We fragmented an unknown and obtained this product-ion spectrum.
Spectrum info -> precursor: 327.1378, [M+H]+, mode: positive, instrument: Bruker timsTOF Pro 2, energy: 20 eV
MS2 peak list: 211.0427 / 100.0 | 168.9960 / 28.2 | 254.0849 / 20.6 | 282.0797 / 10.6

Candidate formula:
C15H22N2O4S
Enter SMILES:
O=C(NC(C)C(=O)N(C)C)c1ccccc1S(=O)(=O)C(C)C
Annotated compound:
N,N-dimethyl-2-{[2-(propane-2-sulfonyl)phenyl]formamido}propanamide
